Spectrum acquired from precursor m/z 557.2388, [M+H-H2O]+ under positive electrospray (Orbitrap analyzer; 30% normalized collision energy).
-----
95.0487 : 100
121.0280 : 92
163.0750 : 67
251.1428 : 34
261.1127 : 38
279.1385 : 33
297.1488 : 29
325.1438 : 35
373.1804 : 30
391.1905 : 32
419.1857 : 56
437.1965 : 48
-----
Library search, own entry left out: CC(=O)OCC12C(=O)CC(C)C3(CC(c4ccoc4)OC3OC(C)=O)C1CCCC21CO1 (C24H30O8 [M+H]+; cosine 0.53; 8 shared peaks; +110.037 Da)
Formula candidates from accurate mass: C30H38O11 (+1.2 ppm), C24H45ClF5O3PS (-2.6 ppm), C20H35F4N8O5P (+2.9 ppm); 264 CHNOPSFCl formulas within 5 ppm
What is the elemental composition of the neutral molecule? C30H38O11
Product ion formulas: 437.1965 C26H29O6+, 419.1857 C26H27O5+, 163.0750 C10H11O2+, 121.0280 C7H5O2+, 95.0487 C6H7O+
Based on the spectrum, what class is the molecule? Lipids and lipid-like molecules / Prenol lipids
Natural-product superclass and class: Terpenoids; Triterpenoids
Resolved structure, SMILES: CC(=O)OC1CC(O)C23COC(O)C1(C)C2CC(O)C1(C)C2C(=O)CC(c4ccoc4)C2(C)C(OC(C)=O)C(=O)C13
Compound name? Isochuanliansu
Occurrence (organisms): Melia azedarach
